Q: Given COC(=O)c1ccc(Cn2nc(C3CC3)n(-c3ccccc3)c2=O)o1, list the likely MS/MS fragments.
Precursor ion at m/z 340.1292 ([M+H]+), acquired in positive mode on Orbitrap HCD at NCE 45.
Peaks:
mass | Relative | ion
:--- | :--- | :---
57.0695 | 16 | 
119.0487 | 12 | 
249.0291 | 13 | C14H5N2O3+
267.0400 | 100 | C14H7N2O4+
284.0669 | 18 | C14H10N3O4+
